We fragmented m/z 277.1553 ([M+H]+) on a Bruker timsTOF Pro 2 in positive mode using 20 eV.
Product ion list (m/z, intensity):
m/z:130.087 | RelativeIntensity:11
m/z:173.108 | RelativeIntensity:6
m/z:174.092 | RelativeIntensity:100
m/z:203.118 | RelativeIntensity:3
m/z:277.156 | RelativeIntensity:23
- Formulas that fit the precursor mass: C8H20N8OS (-0.2 ppm), C15H20N2O3 (+2.3 ppm), C9H21N6O2P (+6.0 ppm), C10H20F4N2O2 (+7.0 ppm); 14 CHNOPSFCl formulas within 10 ppm
- Best-fit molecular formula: C15H20N2O3
- Compound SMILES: CCOCC(=O)NCCN1CCc2ccccc2C1=O
